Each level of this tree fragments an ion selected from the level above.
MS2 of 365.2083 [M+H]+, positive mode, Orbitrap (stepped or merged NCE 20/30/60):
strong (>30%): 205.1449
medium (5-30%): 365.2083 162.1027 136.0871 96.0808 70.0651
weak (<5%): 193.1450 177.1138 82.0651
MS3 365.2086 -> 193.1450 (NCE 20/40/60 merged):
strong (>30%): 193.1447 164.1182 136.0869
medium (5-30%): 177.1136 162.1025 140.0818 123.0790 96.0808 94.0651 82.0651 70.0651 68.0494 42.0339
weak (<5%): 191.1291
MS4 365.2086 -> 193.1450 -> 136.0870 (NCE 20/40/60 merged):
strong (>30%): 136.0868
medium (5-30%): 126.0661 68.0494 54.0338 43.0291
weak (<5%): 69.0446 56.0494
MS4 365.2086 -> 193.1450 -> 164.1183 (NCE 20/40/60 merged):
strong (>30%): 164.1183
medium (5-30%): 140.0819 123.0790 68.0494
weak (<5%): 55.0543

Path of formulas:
C20H25N6O+ -(C10H8N2O)-> C10H17N4+ -(C3H7N)-> C7H10N3+
C20H25N6O+ -(C10H8N2O)-> C10H17N4+ -(CH3N)-> C9H14N3+
Q: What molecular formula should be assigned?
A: C20H24N6O
Q: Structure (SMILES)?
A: c1ccc(-c2noc(CCN3CCCC(c4n[nH]c(C5CC5)n4)C3)n2)cc1
